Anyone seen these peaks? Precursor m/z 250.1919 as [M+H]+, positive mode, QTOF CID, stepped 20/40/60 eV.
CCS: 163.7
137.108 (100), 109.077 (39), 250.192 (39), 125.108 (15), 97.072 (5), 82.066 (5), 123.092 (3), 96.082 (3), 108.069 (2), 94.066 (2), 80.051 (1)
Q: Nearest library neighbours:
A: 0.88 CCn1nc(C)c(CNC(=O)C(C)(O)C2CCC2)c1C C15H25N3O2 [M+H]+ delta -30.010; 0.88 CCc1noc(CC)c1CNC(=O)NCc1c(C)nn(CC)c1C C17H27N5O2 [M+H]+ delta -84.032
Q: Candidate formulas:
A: C14H23N3O (+2.1 ppm), C11H24FN3O2 (-2.5 ppm), C12H28NO2P (-4.6 ppm), C13H28ClNO (-5.3 ppm); 5 CHNOPSFCl formulas within 10 ppm
Q: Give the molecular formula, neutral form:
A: C14H23N3O
Q: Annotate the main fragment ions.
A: 137.108 C8H13N2+; 125.108 C7H13N2+; 109.077 C6H9N2+
Q: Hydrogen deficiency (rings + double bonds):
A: 5
Q: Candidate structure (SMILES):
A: n1(CC)nc(C)c(CNC(=O)C2CC2(C)C)c1C
